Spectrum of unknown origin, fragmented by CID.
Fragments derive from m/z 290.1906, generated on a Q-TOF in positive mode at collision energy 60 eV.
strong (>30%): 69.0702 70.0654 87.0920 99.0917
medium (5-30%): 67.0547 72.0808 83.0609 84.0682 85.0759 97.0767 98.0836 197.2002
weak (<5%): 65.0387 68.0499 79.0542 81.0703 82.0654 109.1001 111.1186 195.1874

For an [M+H]+ ion, the uncharged species has mass 290.1906 - 1.0073 = 289.1833 Da.
Accurate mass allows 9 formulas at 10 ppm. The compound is C13H27N3O2S (+3.2 ppm, 2 rings plus double bonds).
Explaining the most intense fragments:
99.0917 C5H11N2+, loss of C8H17NO2S
98.0836 C5H10N2+, loss of C8H18NO2S
87.0920 C4H11N2+, loss of C9H17NO2S
70.0654 C4H8N+, loss of C9H20N2O2S
69.0702 C5H9+, loss of C8H19N3O2S
Parts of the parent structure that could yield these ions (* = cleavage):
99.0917 *CN1CCN(*)CC1
98.0836 *CN1CCN(*)CC1
87.0920 *N1CCN(*)CC1
So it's CNS(=O)(=O)N1CCN(CC2CCCCCC2)CC1, which fits C13H27N3O2S.
Exact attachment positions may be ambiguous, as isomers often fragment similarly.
